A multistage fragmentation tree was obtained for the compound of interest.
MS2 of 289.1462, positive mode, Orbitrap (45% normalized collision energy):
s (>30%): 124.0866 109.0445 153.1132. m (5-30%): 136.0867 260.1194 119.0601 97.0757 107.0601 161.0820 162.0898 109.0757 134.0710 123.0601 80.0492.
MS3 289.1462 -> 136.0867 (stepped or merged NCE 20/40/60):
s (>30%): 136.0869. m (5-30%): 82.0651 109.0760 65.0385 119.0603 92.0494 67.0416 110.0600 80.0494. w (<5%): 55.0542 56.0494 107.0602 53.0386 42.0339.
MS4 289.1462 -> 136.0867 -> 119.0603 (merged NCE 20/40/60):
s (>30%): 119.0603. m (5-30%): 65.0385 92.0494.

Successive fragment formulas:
C15H18FN4O+ -(C8H8FNO)-> C7H10N3+ -(H3N)-> C7H7N2+
1. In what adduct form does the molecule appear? [M+H]+
2. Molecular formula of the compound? C15H17FN4O
3. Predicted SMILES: O=C(Cc1cccc(F)c1)Nc1cn[nH]c1C1CCNC1
